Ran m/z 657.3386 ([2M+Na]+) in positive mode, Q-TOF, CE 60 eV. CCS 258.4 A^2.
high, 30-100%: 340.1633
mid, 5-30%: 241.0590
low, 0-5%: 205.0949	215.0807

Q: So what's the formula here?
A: C17H23N3O3
Q: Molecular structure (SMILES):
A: O=C(NCC(=O)N1CCOc2ccccc21)NC1CCCCC1
Q: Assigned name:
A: 3-cyclohexyl-1-[2-(3,4-dihydro-2H-1,4-benzoxazin-4-yl)-2-oxoethyl]urea
